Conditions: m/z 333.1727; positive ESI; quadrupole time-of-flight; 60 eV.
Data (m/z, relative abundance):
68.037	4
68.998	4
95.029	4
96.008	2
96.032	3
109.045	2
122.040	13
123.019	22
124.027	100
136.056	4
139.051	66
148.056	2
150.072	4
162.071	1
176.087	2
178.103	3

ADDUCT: [M+H]+
NEUTRAL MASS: 332.1649
PRECURSOR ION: C17H22FN4O2+
FRAGMENTS: 139.051 C6H7N2O2+; 136.056 C8H7FN+; 124.027 C5H4N2O2+; 123.019 C5H3N2O2+; 122.040 C7H5FN+
DIAGNOSTIC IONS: 109.045 = fluorobenzyl
FORMULA: C17H21FN4O2
RDBE: 9
GROUPS: amide; methoxy; aniline nitrogen; benzene ring; piperidine; pyrazole; aryl fluoride
SMILES: COc1c(C(=O)NC2CCCN(c3ccccc3F)C2)cnn1C
